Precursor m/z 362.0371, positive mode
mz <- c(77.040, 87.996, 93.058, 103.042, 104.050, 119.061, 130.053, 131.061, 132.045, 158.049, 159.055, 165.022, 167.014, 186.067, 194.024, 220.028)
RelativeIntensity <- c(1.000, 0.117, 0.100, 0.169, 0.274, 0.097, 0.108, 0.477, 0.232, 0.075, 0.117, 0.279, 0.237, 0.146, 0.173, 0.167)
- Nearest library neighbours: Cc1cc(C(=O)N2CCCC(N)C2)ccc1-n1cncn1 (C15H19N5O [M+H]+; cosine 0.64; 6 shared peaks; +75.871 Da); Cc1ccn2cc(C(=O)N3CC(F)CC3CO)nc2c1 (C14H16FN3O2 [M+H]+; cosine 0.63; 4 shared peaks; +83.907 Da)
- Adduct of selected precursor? [M+H]+
- Which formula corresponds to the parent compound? C16H12ClN3O3S
- Which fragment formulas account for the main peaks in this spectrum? 220.028 C10H7ClN3O+; 186.067 C10H8N3O+; 77.040 C6H5+
- Determine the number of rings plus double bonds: 12
- Structure, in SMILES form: c1ccc(S(=O)(=O)Nc2cnn(-c3ccccc3)c(=O)c2Cl)cc1
- Instrument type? Bruker timsTOF Pro 2
- Collision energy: 60 eV
- CCS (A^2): 180.2
